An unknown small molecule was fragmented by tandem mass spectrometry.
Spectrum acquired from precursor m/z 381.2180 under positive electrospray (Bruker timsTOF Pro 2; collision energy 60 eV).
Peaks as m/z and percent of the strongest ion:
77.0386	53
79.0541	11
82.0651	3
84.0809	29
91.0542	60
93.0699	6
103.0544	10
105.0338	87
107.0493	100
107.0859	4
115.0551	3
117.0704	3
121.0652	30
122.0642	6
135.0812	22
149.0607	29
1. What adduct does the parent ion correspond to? [M+H]+
2. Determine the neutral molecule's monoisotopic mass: 380.2100
3. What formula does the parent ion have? C23H29N2O3+
4. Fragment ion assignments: 121.0652 C8H9O+, 107.0493 C7H7O+, 105.0338 C7H5O+, 91.0542 C7H7+, 77.0386 C6H5+
5. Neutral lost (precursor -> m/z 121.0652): C15H20N2O2
6. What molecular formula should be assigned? C23H28N2O3
7. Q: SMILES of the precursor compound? CCOc1ccccc1CCC(=O)N1CCC(NC(=O)c2ccccc2)CC1
